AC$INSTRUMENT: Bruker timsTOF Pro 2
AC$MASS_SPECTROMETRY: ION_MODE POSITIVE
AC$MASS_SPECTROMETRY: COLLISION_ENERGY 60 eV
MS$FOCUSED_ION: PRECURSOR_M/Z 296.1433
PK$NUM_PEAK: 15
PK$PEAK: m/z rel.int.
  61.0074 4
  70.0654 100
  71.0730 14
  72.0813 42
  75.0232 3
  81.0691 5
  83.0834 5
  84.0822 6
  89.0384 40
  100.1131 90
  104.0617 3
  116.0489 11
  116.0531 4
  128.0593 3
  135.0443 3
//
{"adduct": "[M+H]+", "fragments": "100.1131 C6H14N+, 89.0384 C7H5+, 72.0813 C4H10N+, 71.0730 C4H9N+, 70.0654 C4H8N+", "formula": "C14H21N3O2S", "smiles": "CCC(CC)(CN)NS(=O)(=O)c1ccc(C#N)cc1C"}
